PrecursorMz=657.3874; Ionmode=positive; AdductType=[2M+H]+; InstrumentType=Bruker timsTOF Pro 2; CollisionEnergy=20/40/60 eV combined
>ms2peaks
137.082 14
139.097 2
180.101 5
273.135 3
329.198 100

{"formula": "C18H24N4O2", "smiles": "CCC(C)c1ccccc1OCC(=O)N1CCn2c(C)nnc2C1"}
